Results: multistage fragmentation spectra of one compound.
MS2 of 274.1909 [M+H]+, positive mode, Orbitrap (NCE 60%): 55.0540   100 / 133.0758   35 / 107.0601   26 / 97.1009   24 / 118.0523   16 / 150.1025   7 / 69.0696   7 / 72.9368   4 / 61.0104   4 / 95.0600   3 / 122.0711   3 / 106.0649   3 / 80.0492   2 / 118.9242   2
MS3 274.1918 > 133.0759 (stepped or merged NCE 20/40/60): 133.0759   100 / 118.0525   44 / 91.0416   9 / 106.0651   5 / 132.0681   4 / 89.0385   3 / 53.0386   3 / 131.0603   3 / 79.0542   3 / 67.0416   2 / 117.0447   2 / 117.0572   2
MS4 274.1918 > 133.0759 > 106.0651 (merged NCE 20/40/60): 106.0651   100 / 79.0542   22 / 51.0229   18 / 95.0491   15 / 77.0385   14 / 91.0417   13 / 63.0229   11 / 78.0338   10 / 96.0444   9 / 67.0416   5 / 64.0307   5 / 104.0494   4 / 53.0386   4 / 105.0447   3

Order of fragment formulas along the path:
C16H24N3O+ -(C8H15NO)-> C8H9N2+ -(CHN)-> C7H8N+
- Formula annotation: C16H23N3O
- Annotated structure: N(C(=O)C1CCC(C)(C)C1)C1(c2ncccn2)CCC1
